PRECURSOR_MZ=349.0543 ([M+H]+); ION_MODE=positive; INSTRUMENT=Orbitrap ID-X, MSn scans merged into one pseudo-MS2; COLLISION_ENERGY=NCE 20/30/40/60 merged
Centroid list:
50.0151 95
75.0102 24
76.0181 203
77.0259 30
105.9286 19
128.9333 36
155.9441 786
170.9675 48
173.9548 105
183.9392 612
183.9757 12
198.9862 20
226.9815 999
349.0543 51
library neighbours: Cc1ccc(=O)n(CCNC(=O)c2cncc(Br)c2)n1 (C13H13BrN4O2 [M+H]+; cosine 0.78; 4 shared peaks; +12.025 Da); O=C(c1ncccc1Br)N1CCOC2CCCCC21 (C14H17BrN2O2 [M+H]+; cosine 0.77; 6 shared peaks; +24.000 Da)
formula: C16H17BrN2O2
fragments: 226.9815 C8H8BrN2O+, 183.9392 C6H3BrNO+, 155.9441 C5H3BrN+, 77.0259 C5H3N+, 76.0181 C5H2N+
groups: amide, benzene ring, pyridine, aryl bromide
smiles: Cc1ccc(OCCNC(=O)c2cncc(Br)c2)cc1C
